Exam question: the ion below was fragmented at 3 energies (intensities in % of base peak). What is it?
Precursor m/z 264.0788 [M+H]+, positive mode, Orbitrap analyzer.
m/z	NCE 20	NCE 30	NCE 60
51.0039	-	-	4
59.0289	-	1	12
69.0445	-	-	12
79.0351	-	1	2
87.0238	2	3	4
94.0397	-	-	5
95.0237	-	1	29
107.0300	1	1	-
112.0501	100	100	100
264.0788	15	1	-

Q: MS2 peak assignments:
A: 112.0501 C4H6N3O+, 95.0237 C4H3N2O+, 69.0445 C3H5N2+, 59.0289 C3H4F+
Q: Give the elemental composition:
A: C9H11F2N3O4
Q: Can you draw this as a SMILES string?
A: Nc1ccn(C2OC(CO)C(O)C2(F)F)c(=O)n1
Q: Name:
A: gemcitabine
Q: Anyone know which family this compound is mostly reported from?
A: Trichocomaceae
